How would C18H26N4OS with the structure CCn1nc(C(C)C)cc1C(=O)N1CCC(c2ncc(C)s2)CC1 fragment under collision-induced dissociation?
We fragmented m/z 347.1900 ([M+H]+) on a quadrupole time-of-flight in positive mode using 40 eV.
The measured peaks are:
strong (>30%): 137.071 [C7H9N2O+] 165.103 [C9H13N2O+]
medium (5-30%): 183.096 [C9H15N2S+] 166.069 [C9H12NS+] 209.075 [C10H13N2OS+]
weak (<5%): 123.056 [C6H7N2O+] 347.190 [C18H27N4OS+] 181.080 [C9H13N2S+] 319.159 [C16H23N4OS+] 122.047 [C6H6N2O+]
Collision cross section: 192.5
